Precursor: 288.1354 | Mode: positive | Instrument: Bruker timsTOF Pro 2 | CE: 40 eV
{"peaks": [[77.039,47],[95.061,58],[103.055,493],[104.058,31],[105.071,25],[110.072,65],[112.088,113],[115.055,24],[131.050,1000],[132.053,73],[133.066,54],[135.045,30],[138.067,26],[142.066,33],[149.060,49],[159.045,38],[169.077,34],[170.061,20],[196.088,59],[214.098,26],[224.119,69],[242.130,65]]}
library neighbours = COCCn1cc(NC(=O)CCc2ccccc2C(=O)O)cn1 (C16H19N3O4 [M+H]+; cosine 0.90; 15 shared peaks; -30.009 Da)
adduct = [M+H]+
neutral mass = 287.1270
candidate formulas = C15H17N3O3 (+3.9 ppm), C7H22ClN7OS (-4.8 ppm), C10H23F2N3S2 (-7.0 ppm); 27 CHNOPSFCl formulas within 10 ppm
formula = C15H17N3O3
groups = carboxylic acid, amide, benzene ring, pyrazole
name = 2-{2-[(1-ethyl-1H-pyrazol-4-yl)carbamoyl]ethyl}benzoic acid
smiles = CCn1cc(NC(=O)CCc2ccccc2C(=O)O)cn1
